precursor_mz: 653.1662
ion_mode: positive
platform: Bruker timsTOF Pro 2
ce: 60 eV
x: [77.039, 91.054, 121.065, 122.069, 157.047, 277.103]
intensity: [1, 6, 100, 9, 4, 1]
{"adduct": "[2M+H]+", "formula": "C16H16F2O3S", "precursor_ion": "C32H33F4O6S2+", "rdbe": "8", "smiles": "COc1cccc(CS(=O)Cc2cccc(OC(F)F)c2)c1"}
